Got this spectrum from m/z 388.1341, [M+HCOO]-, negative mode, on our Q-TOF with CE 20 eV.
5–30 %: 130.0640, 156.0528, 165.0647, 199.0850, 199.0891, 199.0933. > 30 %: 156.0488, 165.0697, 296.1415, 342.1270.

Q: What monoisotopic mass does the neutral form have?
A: 343.1354
Q: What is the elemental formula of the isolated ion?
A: C19H22N3O4S-
Q: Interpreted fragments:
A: 342.1270 C18H20N3O2S-; 296.1415 C17H18N3O2-; 199.0891 C12H11N2O-; 156.0488 C7H10NOS-
Q: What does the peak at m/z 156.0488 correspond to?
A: C7H10NOS-
Q: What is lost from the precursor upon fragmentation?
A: CH2O2 (formic acid from the adduct) to 342.1270
Q: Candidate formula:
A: C18H21N3O2S
Q: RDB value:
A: 10
Q: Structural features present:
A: amide, thioether, benzene ring, indole
Q: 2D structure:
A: Cn1c(C(=O)N2CSCC2C(=O)NCC2CC2)cc2ccccc21
